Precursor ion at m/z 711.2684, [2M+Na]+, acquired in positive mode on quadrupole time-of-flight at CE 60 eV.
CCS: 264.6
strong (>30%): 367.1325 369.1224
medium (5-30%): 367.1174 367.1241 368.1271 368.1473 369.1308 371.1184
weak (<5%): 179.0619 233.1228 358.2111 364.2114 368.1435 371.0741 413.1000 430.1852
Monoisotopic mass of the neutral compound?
344.1404
Ion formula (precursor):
C36H42Cl2N8NaO2+
Give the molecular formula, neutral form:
C18H21ClN4O
How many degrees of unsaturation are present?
10
Elucidated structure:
O=C(NCc1nncn1C1CC1)C1(c2ccc(Cl)cc2)CCCC1
